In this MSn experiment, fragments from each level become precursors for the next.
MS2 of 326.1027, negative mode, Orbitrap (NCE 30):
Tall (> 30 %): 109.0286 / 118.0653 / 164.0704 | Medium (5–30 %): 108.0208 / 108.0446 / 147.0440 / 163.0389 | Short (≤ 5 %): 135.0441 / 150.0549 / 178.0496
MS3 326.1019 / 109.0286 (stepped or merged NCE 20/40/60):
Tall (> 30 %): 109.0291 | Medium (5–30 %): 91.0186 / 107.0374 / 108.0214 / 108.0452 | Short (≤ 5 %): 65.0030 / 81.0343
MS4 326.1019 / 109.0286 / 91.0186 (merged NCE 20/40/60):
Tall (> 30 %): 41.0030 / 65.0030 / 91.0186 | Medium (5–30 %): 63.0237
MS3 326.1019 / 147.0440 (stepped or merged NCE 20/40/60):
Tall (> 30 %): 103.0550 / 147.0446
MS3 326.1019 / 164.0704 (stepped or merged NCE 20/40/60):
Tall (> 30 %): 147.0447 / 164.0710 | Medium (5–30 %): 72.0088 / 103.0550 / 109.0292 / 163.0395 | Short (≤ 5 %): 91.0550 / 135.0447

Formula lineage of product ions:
C18H16NO5-, minus C12H11NO3 gives C6H5O2-, minus H2O gives C6H3O-
C18H16NO5-, minus C9H9NO3 gives C9H7O2-
- What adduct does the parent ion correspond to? [M-H]-
- Best-fit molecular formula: C18H17NO5
- Predicted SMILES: O=C(O)C(Cc1ccccc1)NC(=O)C1COc2ccccc2O1
